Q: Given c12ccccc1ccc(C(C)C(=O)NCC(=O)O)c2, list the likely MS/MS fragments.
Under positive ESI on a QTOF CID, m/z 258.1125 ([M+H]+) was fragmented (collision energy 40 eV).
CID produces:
major: 127.055	153.069	155.085
